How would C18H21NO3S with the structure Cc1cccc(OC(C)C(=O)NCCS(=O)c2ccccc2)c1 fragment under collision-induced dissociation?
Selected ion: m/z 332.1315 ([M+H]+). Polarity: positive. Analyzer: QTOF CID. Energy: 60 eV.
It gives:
91.0545 198
98.0605 999
99.0680 364
107.0859 35
115.0545 70
117.0702 41
135.0810 79
Collision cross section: 180.9
